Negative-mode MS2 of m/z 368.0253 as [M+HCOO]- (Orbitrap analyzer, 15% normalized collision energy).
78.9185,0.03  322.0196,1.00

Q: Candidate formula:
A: C13H14BrN3O2
